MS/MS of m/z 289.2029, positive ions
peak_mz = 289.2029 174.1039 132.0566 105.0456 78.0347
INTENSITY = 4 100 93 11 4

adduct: [M+H]+
formula: C16H24N4O
precursor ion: C16H25N4O+
fragments: 174.1039 C10H12N3+; 132.0566 C7H6N3+
smiles: CC(C)n1ncc2cc(CNCC3(CCO)CC3)cnc21
instrument: Bruker timsTOF Pro 2
collision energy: stepped 20/40/60 eV
ccs: 178.0
